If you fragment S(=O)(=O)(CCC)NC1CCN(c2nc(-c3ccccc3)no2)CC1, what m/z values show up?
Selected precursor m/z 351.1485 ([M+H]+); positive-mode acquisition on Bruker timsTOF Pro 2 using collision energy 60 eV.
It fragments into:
# Dominant
84.0820; 99.0562; 127.0871
# Intermediate
67.0561; 77.0394; 81.9966; 82.0663; 98.0608; 104.0498; 145.0404
# Minor
70.0666
